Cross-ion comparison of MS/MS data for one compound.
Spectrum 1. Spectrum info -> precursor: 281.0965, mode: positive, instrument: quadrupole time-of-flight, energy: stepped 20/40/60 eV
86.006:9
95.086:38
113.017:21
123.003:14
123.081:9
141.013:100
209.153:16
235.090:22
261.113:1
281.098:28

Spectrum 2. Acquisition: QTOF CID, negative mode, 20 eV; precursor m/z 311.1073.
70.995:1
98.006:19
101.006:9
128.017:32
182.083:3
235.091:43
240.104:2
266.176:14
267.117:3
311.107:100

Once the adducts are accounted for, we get 312.1154 from 281.0965 as [M+H-CH3OH]+; 312.1146 from 311.1073 as [M-H]-.
{"formula": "C14H20N2O4S", "fragments": "from the [M+H-CH3OH]+ precursor, 235.090 C12H15N2OS+, 141.013 C5H5N2OS+, 123.003 C5H3N2S+, 113.017 C4H5N2S+, 95.086 C7H11+", "smiles": "COCc1ncsc1C(=O)NC1(C(=O)O)CCCCCC1"}
